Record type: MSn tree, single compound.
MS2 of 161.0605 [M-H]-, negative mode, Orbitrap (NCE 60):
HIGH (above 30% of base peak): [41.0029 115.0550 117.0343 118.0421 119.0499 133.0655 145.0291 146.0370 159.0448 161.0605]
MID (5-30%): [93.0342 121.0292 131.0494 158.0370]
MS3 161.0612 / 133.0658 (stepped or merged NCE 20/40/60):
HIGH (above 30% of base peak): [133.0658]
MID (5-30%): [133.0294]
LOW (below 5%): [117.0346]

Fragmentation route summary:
C10H9O2-, minus CO gives C9H9O-
{"formula": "C10H10O2", "class": "Tetralins", "name": "5-Hydroxy-1-tetralone", "smiles": "O=C1CCCc2c(O)cccc21"}
